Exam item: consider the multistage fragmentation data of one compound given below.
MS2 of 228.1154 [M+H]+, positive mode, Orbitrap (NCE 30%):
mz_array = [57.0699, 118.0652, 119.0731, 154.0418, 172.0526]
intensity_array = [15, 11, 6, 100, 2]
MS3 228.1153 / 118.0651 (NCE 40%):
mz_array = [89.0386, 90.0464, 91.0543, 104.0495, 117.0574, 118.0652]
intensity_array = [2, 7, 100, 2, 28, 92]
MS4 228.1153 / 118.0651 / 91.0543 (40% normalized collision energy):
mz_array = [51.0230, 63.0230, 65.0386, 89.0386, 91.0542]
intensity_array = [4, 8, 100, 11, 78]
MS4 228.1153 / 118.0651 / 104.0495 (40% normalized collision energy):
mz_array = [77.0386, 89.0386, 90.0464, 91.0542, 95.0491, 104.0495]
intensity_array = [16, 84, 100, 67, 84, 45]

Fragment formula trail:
C12H19ClNO+, minus C4H11ClO gives C8H8N+, minus CHN gives C7H7+
C12H19ClNO+, minus C4H11ClO gives C8H8N+, minus CH2 gives C7H6N+
Best-fit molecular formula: C12H18ClNO
Class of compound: Benzene and substituted derivatives / Halobenzenes
Identify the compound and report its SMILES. CC(C)(C)NCC(O)c1ccccc1Cl
Which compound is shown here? 2-(tert-butylamino)-1-(2-chlorophenyl)ethanol
